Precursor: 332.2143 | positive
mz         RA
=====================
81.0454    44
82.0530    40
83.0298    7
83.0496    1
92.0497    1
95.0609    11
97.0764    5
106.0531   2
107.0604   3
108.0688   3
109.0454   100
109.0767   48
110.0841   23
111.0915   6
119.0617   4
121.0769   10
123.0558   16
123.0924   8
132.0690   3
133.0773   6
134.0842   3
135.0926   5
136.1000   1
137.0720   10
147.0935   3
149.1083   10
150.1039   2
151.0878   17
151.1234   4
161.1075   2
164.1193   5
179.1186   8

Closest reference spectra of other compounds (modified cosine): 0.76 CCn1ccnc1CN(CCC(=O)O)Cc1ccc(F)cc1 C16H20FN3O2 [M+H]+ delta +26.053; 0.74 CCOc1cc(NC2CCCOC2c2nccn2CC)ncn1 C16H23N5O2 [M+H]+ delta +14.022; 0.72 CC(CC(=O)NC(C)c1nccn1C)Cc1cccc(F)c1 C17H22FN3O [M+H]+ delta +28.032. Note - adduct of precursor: [M+H]+. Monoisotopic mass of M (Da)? 331.2060. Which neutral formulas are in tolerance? C18H31ClFNO (-2.4 ppm), C19H26FN3O (+3.1 ppm), C14H26F5N3 (+7.0 ppm), C16H30FN3OS (-7.1 ppm), C12H23F2N9 (+7.8 ppm); 17 CHNOPSFCl formulas within 10 ppm. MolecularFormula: C19H26FN3O. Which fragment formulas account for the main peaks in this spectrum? 151.0878 C8H11N2O+; 123.0558 C6H7N2O+; 110.0841 C6H10N2+; 109.0454 C7H6F+; 82.0530 C4H6N2+. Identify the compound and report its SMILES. CCn1ccnc1C1OCCCC1NC(C)Cc1ccccc1F. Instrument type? Bruker timsTOF Pro 2. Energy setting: 60 eV. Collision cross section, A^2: 175.2.
